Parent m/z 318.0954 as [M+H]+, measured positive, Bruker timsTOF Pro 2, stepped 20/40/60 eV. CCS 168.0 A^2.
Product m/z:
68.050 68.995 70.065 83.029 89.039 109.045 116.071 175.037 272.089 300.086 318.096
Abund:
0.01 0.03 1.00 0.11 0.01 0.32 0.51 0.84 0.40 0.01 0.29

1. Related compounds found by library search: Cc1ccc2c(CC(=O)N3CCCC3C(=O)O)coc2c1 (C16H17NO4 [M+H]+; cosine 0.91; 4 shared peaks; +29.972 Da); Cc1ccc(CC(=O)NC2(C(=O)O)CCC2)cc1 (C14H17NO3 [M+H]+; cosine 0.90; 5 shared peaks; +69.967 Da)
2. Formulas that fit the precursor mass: C14H14F3NO4 (+2.0 ppm), C11H18F3NO4S (-8.6 ppm), C13H16FNO7 (-9.3 ppm), C17H11N5O2 (-9.9 ppm); 61 CHNOPSFCl formulas within 10 ppm
3. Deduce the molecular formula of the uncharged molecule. C14H14F3NO4
4. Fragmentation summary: 272.089 C13H13F3NO2+; 175.037 C8H6F3O+; 116.071 C5H10NO2+; 70.065 C4H8N+; 68.995 CF3+
5. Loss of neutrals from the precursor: CH2O2 (formic acid (or H2O + CO)) to 272.089
6. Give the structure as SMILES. O=C(O)C1CCCN1C(=O)Cc1cccc(OC(F)(F)F)c1
